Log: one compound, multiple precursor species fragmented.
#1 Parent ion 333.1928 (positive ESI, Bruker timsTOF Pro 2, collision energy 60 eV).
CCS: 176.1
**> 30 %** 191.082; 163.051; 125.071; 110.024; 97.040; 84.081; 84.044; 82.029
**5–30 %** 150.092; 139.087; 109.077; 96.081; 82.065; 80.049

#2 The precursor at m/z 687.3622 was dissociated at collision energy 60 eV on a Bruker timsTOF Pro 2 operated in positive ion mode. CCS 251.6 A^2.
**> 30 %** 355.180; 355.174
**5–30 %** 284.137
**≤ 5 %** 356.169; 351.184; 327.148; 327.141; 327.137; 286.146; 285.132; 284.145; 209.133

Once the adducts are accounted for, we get 332.1855 from 333.1928 as [M+H]+, 332.1865 from 687.3622 as [2M+Na]+.
Formula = C17H24N4O3
Fragments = from the [2M+Na]+ precursor, 355.174 C17H24N4NaO3+; 284.137 C14H19N3NaO2+
Smiles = CC(=O)N1CC(C(=O)N2CCCCC2c2nnc(C3CCC3)o2)C1
